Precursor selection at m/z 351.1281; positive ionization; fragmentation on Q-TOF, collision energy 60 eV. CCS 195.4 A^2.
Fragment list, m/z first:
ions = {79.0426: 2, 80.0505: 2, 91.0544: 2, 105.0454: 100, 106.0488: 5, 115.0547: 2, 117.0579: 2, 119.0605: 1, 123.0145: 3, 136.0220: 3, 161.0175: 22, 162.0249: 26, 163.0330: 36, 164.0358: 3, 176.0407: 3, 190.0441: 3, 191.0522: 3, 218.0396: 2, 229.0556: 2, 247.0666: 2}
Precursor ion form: [M+H]+. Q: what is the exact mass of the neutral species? 350.1201. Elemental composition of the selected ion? C19H19N4OS+. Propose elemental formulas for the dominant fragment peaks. 163.0330 C8H7N2S+, 162.0249 C8H6N2S+, 161.0175 C8H5N2S+. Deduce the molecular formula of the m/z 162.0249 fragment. C8H6N2S+. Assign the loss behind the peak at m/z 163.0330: C11H12N2O. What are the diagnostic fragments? 91.0544 = benzyl/tropylium. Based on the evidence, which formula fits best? C19H18N4OS. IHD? 13. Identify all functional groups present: amide; primary amine; benzene ring; pyridine; pyrrolidine; thiazole. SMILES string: NC1CN(C(=O)c2cnc(-c3ccncc3)s2)CC1c1ccccc1.
